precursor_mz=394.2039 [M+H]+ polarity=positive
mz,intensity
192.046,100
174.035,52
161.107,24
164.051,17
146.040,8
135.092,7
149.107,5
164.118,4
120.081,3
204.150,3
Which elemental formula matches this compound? C22H24FN5O. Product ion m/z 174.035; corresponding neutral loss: C12H20N4. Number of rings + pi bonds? 13. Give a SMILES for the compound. Cc1nc(C2CCN(C(=O)c3cc(F)cc4cccnc34)CC2)c2n1CCNC2. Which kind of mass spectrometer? Orbitrap ID-X. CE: NCE 60%.
